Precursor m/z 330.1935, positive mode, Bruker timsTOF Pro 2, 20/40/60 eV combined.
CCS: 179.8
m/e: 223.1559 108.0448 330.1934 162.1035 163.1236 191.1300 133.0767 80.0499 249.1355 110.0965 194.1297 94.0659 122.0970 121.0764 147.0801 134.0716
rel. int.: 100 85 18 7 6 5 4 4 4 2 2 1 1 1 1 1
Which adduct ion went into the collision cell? [M+H]+. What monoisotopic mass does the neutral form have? 329.1852. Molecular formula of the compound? C17H23N5O2. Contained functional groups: amide; methoxy; pyrrolidine. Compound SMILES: COCc1n[nH]c(C2CN(C(=O)c3cc[nH]c3C)CC2C2CC2)n1.
